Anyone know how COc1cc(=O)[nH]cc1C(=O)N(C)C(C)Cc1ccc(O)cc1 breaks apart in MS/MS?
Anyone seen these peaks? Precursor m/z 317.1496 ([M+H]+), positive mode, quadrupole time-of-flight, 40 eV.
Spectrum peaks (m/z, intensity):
s >30%: [107.0498 [C7H7O+], 183.0768 [C8H11N2O3+], 152.0344 [C7H6NO3+]]
m 5-30%: [166.0499 [C8H8NO3+], 151.0503 [C7H7N2O2+], 121.0652 [C8H9O+], 124.0396 [C6H6NO2+], 108.0469, 135.0808 [C9H11O+], 138.0185 [C6H4NO3+], 126.0552 [C6H8NO2+], 125.0235, 154.0499 [C7H8NO3+]]
w <5%: [164.1070 [C10H14NO+], 96.0451 [C5H6NO+], 165.0662 [C8H9N2O2+], 114.0553, 77.0398 [C6H5+], 153.0786, 136.0392 [C7H6NO2+]]
CCS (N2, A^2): 173.4
